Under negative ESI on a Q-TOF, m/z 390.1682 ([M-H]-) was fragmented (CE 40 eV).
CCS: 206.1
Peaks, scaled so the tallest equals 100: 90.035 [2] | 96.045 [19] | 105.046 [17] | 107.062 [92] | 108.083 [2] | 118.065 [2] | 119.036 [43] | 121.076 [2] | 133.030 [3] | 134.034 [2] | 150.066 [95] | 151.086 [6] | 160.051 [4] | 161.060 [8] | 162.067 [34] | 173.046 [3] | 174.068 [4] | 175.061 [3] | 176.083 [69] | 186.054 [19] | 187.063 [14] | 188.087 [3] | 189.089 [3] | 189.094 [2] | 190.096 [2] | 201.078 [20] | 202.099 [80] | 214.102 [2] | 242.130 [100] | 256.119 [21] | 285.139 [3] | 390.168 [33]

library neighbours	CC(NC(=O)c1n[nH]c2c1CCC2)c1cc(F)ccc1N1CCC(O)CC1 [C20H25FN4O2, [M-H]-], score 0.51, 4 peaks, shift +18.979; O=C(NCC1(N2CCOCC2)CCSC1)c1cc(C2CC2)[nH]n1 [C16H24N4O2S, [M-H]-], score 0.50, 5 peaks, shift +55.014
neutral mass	391.1757
formula	C20H21N7O2
smiles	O=C(c1n[nH]c2c1CCC2)N1CC2CCCC2(c2nc(-c3cnccn3)no2)C1
